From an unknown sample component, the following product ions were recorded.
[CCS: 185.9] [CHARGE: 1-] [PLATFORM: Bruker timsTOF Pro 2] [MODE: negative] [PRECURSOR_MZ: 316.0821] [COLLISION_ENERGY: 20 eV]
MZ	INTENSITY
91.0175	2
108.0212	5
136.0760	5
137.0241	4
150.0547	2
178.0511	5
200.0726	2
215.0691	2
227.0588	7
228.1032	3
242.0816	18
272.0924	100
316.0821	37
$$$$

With [M-H]- as the ion type, we get M = 316.0821 + 1.0073 = 317.0894.
Candidate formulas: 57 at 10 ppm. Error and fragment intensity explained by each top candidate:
C11H16ClN5O4 +0.9 ppm, 100%
C10H16N5O5P +1.5 ppm, 100%
C16H15NO6 -1.8 ppm, 100%
Parsimony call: C16H15NO6 (-1.8 ppm, RDBE 10) beats C11H16ClN5O4, which covers the fragments equally but needs more heteroatom kinds.
Fragment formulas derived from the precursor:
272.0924 C15H14NO4-, loss of carbon dioxide (CO2)
242.0816 C14H12NO3-, loss of C2H2O3
178.0511 C9H8NO3-, loss of C7H6O3
137.0241 C7H5O3-, loss of C9H9NO3
136.0760 C8H10NO-, loss of C8H4O5
108.0212 C6H4O2-, loss of C10H10NO4
Conclusion: 5-{[1-(1,3-dioxaindan-4-yl)-N-methylformamido]methyl}-2-methylfuran-3-carboxylic acid, C16H15NO6, Cc1oc(CN(C)C(=O)c2cccc3c2OCO3)cc1C(=O)O.
